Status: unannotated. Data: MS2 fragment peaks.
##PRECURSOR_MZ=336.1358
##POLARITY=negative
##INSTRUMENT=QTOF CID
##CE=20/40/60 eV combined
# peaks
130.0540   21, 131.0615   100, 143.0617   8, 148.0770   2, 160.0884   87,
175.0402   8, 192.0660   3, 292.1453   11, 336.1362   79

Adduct [M-H]- -> M = 336.1358 + 1.0073 = 337.1431 Da
Candidates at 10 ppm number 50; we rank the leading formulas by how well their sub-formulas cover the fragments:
C19H19N3O3 +1.3 ppm, 99%
C9H17F2N9O3 +2.5 ppm, 97%
C13H20N7O2P +4.4 ppm, 97%
C12H16FN9O2 +5.9 ppm, 97%
Scoring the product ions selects C19H19N3O3 (mass error +1.3 ppm, RDBE 12).
Identify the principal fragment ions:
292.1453 C18H18N3O-, loss of carbon dioxide (CO2)
175.0402 C10H7O3-, loss of C9H11N3
160.0884 C9H10N3-, loss of C10H8O3
131.0615 C8H7N2-, loss of C11H11NO3
130.0540 C8H6N2-, loss of C11H12NO3
Explained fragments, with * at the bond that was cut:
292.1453 *c1ccc(CCC(=O)NCCc2nc3ccccc3[nH]2)cc1
175.0402 *C(=O)CCc1ccc(C(=O)O)cc1
160.0884 *NCCc1nc2ccccc2[nH]1
131.0615 *Cc1nc2ccccc2[nH]1
Identified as O=C(CCc1ccc(C(=O)O)cc1)NCCc1nc2ccccc2[nH]1 (molecular formula C19H19N3O3).
